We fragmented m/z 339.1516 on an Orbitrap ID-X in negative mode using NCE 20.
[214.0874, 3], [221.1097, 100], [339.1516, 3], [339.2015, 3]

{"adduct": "[M-H]-", "formula": "C20H21FN2O2", "smiles": "Cc1ccc(F)cc1NC(=O)C1CCCN1C(=O)Cc1ccccc1"}
